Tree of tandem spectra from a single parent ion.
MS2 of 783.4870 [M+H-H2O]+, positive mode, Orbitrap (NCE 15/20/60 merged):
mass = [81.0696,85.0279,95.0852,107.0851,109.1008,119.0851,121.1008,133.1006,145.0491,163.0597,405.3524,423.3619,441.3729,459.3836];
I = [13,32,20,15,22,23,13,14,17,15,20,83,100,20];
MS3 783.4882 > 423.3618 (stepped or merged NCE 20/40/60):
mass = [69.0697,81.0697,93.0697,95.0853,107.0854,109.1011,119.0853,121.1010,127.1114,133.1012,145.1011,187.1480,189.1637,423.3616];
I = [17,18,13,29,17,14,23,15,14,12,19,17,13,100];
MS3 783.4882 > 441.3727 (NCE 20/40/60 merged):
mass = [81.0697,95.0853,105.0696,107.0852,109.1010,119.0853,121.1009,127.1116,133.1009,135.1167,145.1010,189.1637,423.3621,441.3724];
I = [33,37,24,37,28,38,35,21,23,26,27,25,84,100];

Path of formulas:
C42H71O13+ -(C12H24O12)-> C30H47O+
C42H71O13+ -(C12H22O11)-> C30H49O2+
FORMULA: C42H72O14
CLASS: Steroids and steroid derivatives / Steroidal glycosides
SMILES: C1(OC2OC(COC3OC(CO)C(O)C(O)C3O)C(O)C(O)C2O)CCC2C(=CCC3C2(C)C(O)CC2(C)C(C(C)CCC(O)C(C)(C)O)CCC32C)C1(C)C
NAME: Mogroside II-A2
